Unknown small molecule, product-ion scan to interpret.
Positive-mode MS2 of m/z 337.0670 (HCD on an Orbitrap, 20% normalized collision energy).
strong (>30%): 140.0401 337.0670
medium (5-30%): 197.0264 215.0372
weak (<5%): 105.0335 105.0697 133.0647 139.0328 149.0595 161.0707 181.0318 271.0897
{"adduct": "[M+H]+", "neutral_mass": "336.0602", "precursor_ion": "C15H17N2O3S2+", "formula": "C15H16N2O3S2", "rdbe": "9", "groups": "aniline nitrogen, sulfonamide, thioether, benzene ring, pyridine", "smiles": "C1CCc2cccc(S(=O)(=O)Nc3ccc(SC)cn3)c2O1"}
